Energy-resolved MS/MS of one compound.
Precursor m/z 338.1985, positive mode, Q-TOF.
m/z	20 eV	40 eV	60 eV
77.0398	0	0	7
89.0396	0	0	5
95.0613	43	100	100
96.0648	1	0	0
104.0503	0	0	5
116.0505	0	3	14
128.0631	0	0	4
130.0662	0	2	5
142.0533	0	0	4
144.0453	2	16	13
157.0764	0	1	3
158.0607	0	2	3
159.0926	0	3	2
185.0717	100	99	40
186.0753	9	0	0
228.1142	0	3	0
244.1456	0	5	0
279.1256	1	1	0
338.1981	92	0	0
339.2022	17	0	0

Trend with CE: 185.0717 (C11H9N2O+) dominant early, 95.0613 (C5H7N2+) dominant late.
Adduct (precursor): [M+H]+
Identify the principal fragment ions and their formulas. 185.0717 C11H9N2O+, 95.0613 C5H7N2+
Top-ranked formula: C19H23N5O
Can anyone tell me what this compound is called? 3-methyl-N-[(1-methyl-1H-pyrazol-4-yl)methyl]-1-phenyl-N-(propan-2-yl)-1H-pyrazole-4-carboxamide
Give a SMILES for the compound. Cc1nn(-c2ccccc2)cc1C(=O)N(Cc1cnn(C)c1)C(C)C
